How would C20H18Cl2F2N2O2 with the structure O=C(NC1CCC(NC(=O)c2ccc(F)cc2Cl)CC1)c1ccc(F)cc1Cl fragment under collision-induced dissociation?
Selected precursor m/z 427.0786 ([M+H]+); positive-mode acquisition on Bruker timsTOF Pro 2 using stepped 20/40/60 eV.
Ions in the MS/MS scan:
below 5%: m/z 79.0559
5-30%: m/z 81.0711 [C6H9+],128.9907 [C6H3ClF+]
above 30% of base peak: m/z 156.9863,174.0127,254.0755,427.0804 [C20H19Cl2F2N2O2+]
Collision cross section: 199.7
